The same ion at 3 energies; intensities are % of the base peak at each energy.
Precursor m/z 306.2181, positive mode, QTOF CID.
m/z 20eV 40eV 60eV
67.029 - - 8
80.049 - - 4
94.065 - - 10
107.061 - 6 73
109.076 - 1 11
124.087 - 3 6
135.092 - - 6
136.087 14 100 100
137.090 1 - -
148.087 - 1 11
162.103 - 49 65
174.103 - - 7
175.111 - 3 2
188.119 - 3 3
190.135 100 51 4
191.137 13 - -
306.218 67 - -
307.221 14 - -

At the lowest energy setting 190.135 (C11H16N3+) is the base peak; at the highest, 136.087 (C7H10N3+) is.
Adduct: [M+H]+
Fragments: 190.135 C11H16N3+, 162.103 C9H12N3+, 148.087 C8H10N3+, 136.087 C7H10N3+, 109.076 C6H9N2+, 107.061 C6H7N2+, 94.065 C6H8N+
Formula: C17H27N3O2
Smiles: c1(C)cc(C)nc(N2CCC(OCC3CCCCO3)CC2)n1
